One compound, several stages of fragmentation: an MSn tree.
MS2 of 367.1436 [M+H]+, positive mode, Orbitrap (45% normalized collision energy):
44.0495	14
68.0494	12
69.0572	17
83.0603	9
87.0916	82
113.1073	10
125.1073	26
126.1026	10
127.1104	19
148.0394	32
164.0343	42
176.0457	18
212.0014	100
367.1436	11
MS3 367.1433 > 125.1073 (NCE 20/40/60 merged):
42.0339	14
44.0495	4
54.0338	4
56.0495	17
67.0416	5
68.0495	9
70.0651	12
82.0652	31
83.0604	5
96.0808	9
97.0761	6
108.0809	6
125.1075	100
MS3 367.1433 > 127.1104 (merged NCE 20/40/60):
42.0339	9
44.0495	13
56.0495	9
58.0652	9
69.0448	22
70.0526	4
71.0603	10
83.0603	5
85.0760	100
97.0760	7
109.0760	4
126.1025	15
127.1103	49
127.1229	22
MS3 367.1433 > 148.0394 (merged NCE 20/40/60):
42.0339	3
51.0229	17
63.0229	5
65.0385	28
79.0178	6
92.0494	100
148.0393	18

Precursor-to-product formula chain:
C16H23N4O4S+ -(C9H10N2O4S)-> C7H13N2+
C16H23N4O4S+ -(C10H10NO4S)-> C6H13N3+
C16H23N4O4S+ -(C8H17N3O2S)-> C8H6NO2+
Q: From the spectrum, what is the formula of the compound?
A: C16H22N4O4S
Q: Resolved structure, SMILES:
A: c1cc(S(=O)(=O)N2CCC(N3CCNCC3)C2)cc2oc(=O)n(C)c12
